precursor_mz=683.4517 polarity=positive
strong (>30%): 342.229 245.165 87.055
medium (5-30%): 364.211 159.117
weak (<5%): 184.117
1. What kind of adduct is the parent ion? [2M+H]+
2. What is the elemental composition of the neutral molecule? C19H27N5O
3. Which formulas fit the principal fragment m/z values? 342.229 C19H28N5O+, 245.165 C15H21N2O+, 159.117 C12H15+, 87.055 C3H7N2O+
4. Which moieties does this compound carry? urea, benzene ring
5. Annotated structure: CCc1nncn1CCNC(=O)NC(C)c1ccc2c(c1)CCCC2
6. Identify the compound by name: 3-[2-(3-ethyl-4H-1,2,4-triazol-4-yl)ethyl]-1-[1-(5,6,7,8-tetrahydronaphthalen-2-yl)ethyl]urea
7. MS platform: Bruker timsTOF Pro 2
8. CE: 40 eV
9. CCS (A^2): 261.9
